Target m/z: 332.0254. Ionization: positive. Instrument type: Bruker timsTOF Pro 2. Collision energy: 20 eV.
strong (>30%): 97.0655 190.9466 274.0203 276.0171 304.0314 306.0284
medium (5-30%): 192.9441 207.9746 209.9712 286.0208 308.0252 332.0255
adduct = [M+H-NH3]+
formula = C14H15Cl2FN2O3
smiles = NC(=O)C1(CNC(=O)c2cc(F)c(Cl)cc2Cl)CCOCC1
